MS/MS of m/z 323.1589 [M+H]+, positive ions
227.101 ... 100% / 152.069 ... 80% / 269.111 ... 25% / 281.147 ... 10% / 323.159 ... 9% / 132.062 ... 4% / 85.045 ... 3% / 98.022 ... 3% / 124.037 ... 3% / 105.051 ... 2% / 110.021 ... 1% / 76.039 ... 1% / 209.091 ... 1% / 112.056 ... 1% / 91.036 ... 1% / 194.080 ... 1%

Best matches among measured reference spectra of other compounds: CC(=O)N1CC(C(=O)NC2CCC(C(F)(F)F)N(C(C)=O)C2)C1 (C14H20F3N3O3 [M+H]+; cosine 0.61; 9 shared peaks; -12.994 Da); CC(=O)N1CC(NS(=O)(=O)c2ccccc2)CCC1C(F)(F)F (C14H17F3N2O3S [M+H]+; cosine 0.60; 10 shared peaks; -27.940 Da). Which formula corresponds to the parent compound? C14H21F3N2O3. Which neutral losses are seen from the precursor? C2H2O (ketene) to 281.147. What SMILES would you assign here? C1CC1COCC(=O)NC1CCC(C(F)(F)F)N(C(C)=O)C1. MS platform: Bruker timsTOF Pro 2. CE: 20/40/60 eV combined. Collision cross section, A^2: 169.7.
